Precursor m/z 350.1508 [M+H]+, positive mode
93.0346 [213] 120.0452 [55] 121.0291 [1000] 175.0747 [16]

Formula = C20H19N3O3
Smiles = c1cc(NC(=O)c2ccc(OCC3CC3)cc2)ccc1-c1nnc(C)o1
Name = 4-(cyclopropylmethoxy)-N-[4-(5-methyl-1,3,4-oxadiazol-2-yl)phenyl]benzamide
Instrument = Bruker timsTOF Pro 2
Collision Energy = 60 eV
Ccs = 198.7
